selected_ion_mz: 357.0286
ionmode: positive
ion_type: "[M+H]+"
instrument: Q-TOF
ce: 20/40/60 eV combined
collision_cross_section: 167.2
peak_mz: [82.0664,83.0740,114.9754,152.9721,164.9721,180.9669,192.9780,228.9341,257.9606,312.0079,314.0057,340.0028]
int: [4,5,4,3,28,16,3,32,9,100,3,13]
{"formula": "C12H12ClF3N2O3S", "groups": "amide, sulfonamide, benzene ring, piperidine, aryl fluoride, aryl chloride", "smiles": "O=S(=O)(c1c(F)cc(F)c(Cl)c1F)N1CCC(C(N)=O)CC1", "name": "1-(3-chloro-2,4,6-trifluorobenzenesulfonyl)piperidine-4-carboxamide"}
